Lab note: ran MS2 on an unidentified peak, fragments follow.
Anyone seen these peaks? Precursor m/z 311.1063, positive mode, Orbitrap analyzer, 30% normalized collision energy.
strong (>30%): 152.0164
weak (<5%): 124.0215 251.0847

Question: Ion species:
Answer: [M+H]+
Question: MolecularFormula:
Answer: C14H18N2O4S
Question: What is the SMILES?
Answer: COC(=O)C1CC(OC)CN1C(=O)c1cccnc1SC
Question: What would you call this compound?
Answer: methyl 4-methoxy-1-(2-(methylthio)nicotinoyl)pyrrolidine-2-carboxylate
